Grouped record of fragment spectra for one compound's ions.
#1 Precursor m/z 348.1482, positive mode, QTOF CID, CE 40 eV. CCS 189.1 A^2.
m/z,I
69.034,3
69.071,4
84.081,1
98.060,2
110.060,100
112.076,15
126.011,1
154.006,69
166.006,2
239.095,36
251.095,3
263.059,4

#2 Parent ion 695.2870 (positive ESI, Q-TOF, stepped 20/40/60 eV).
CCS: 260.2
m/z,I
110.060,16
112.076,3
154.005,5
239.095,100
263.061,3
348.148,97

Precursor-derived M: 347.1409 from 348.1482 as [M+H]+; 347.1399 from 695.2870 as [2M+H]+.
Best-fit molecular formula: C18H22ClN3O2
Fragment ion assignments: from the [M+H]+ precursor, 239.095 C12H16ClN2O+, 154.006 C7H5ClNO+, 112.076 C6H10NO+, 110.060 C6H8NO+, 69.071 C5H9+
Suggested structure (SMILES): c1(CNc2ccc(C(=O)N3CCCCC3)c(Cl)c2)nc(C)c(C)o1
